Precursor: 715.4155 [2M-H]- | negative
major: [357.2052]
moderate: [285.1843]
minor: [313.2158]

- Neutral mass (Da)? 358.2117
- Proposed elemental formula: C18H26N6O2
- Looking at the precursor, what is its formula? C36H51N12O4-
- Label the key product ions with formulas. 357.2052 C18H25N6O2-; 285.1843 C15H21N6-
- What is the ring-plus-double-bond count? 9
- What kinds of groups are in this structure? carboxylic acid, piperidine, pyrimidine
- In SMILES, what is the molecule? CCn1cnnc1C1CCCN(c2cc(C(C)(C)C)nc(C(=O)O)n2)C1
- MS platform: Bruker timsTOF Pro 2
- Which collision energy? 20/40/60 eV combined
- CCS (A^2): 265.9
